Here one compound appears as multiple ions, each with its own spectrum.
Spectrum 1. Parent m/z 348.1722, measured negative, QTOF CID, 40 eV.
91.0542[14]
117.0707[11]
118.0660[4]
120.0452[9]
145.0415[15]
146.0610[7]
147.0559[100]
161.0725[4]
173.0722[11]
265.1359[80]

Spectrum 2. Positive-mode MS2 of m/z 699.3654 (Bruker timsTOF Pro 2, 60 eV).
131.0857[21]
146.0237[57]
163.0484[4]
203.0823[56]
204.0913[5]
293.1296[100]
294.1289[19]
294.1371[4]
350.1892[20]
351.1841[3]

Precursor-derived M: 349.1795 from 348.1722 as [M-H]-, 349.1791 from 699.3654 as [2M+H]+.
Which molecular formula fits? C21H23N3O2
Which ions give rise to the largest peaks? from the [2M+H]+ precursor, 293.1296 C18H17N2O2+, 203.0823 C11H11N2O2+, 163.0484 C8H7N2O2+, 146.0237 C8H4NO2+, 131.0857 C10H11+
Molecule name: 1-[3-(3-benzylazetidine-1-carbonyl)phenyl]-3-cyclopropylurea
Which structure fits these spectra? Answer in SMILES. O=C(Nc1cccc(C(=O)N2CC(Cc3ccccc3)C2)c1)NC1CC1
